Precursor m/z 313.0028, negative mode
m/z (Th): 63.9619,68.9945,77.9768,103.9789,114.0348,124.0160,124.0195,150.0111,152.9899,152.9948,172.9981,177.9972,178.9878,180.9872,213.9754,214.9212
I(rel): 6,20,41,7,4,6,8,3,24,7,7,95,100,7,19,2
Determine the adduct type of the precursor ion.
[M-H]-
Formula:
C10H10ClF3N2O2S
Best-matching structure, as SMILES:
O=S(=O)(NC1CNC1)c1ccc(Cl)cc1C(F)(F)F
MS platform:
Bruker timsTOF Pro 2
Which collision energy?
60 eV
CCS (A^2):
167.9
